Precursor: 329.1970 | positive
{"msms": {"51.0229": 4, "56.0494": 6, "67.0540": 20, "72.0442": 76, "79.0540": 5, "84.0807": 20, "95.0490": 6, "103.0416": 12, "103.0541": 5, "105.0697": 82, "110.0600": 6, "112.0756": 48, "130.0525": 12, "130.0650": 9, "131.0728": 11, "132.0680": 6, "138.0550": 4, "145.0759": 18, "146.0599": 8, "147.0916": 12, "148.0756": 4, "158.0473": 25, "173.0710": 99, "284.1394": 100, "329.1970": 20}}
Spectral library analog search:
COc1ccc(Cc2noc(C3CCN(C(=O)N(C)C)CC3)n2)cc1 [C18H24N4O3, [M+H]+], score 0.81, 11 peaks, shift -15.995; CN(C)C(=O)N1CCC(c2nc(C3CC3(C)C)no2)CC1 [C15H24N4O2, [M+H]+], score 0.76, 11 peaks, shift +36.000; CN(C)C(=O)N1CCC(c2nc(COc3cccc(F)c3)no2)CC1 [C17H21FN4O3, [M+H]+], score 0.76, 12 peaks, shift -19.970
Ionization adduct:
[M+H]+
MONOISOTOPIC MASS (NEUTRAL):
328.1899
So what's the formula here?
C18H24N4O2
Major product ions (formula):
284.1394 C16H18N3O2+; 173.0710 C10H9N2O+; 105.0697 C8H9+
Sum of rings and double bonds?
9
Proposed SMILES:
O=C(N(C)C)N1CCC(c2nc(Cc3ccccc3C)no2)CC1
Instrument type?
Orbitrap ID-X, MSn scans merged into one pseudo-MS2
Collision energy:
NCE 20/30/40/60 merged
